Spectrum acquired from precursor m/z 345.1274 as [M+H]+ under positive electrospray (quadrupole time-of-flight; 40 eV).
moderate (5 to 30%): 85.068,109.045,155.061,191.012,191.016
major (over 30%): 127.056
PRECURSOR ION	C18H21N2O3S+
FORMULA	C18H20N2O3S
GROUPS	nitrile; sulfonamide; benzene ring
SMILES	N#CCCN(C1CCOCC1)S(=O)(=O)c1ccc2ccccc2c1
